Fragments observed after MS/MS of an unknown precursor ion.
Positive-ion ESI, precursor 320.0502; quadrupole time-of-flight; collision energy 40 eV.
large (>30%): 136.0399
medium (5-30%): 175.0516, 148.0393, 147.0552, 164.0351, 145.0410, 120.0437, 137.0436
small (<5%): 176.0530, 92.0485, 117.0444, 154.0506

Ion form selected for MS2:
[M+H]+
State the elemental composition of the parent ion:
C11H12F2N3O4S+
Interpreted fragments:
147.0552 C8H7N2O+; 117.0444 C7H5N2+
What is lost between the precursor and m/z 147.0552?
C3H5F2NO3S
State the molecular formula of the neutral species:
C11H11F2N3O4S
rdbe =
7
What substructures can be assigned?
ester; methoxy; sulfonamide; pyridine; imidazole
Inferred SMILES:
COC(=O)c1ccc2c(S(=O)(=O)NCC(F)F)ncn2c1
